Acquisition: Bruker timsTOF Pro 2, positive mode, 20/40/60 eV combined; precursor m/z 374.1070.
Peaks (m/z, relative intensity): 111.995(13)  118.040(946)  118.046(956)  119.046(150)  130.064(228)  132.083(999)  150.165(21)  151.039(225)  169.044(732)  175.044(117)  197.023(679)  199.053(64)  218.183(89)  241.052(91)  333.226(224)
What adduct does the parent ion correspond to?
[M+H]+
Uncharged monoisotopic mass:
373.0984
Q: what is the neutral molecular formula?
C19H19NO5S
Ring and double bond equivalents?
11
Moieties:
carboxylic acid, amide, sulfone, benzene ring
Proposed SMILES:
C(=O)(c1cccc(CS(C)(=O)=O)c1)N1Cc2ccccc2CC1C(=O)O
